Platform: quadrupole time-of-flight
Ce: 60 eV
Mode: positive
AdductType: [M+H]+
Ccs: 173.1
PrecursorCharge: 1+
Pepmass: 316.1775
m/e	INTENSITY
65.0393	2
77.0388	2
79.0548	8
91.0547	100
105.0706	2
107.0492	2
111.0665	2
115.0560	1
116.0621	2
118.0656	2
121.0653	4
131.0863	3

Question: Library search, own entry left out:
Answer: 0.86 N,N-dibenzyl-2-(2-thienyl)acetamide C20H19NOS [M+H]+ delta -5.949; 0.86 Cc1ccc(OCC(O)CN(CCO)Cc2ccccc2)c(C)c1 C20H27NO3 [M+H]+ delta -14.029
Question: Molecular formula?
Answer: C16H21N5O2
Question: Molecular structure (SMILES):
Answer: CC(C)(C(=O)O)C(NCc1nnnn1C1CC1)c1ccccc1
Question: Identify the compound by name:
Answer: 3-{[(1-cyclopropyl-1H-1,2,3,4-tetrazol-5-yl)methyl]amino}-2,2-dimethyl-3-phenylpropanoic acid
